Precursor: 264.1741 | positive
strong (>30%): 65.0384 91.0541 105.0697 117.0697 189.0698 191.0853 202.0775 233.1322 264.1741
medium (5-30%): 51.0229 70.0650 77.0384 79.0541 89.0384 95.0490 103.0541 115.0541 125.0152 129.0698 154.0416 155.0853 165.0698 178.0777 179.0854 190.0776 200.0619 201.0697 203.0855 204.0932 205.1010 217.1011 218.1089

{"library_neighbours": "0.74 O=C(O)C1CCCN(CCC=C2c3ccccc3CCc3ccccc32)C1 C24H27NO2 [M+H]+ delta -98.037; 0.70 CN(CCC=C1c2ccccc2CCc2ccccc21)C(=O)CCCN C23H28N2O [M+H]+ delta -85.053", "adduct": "[M+H]+", "candidate_formulas": "C11H25N3O2S (+0.3 ppm), C9H19F2N7 (-0.7 ppm), C19H21N (-2.2 ppm)", "formula": "C19H21N", "neutral_losses": "CH5N (methylamine) to 233.1322", "name": "nortriptyline", "smiles": "C(CC=C1c2ccccc2CCc2ccccc21)NC", "instrument": "Orbitrap ID-X, MSn scans merged into one pseudo-MS2", "collision_energy": "NCE 20/30/40/60 merged"}
